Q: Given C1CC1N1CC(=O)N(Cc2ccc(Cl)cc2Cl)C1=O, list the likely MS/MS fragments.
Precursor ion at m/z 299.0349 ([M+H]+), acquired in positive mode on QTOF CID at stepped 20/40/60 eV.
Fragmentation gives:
s, above 30% of base peak: 158.9774 [C7H5Cl2+]
m, 5-30%: 123.0004 [C7H4Cl+],125.0704 [C6H9N2O+],89.0390 [C7H5+],99.0011,153.0665 [C7H9N2O2+]
